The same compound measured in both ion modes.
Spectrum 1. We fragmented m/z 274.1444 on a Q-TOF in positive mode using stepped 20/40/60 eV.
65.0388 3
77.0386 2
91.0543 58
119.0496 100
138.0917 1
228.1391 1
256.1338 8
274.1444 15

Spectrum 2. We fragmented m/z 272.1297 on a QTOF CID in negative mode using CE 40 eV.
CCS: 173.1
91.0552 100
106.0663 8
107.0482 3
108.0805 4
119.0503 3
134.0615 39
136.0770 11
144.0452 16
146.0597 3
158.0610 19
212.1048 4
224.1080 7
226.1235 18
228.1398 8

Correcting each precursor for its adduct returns 273.1371 from 274.1444 as [M+H]+; 273.1370 from 272.1297 as [M-H]-.
Formula	C16H19NO3
Fragments	from the [M+H]+ precursor, 256.1338 C16H18NO2+; 119.0496 C8H7O+; 91.0543 C7H7+
Smiles	Cc1ccccc1C(=O)N1CCC2(CC1)CC2C(=O)O
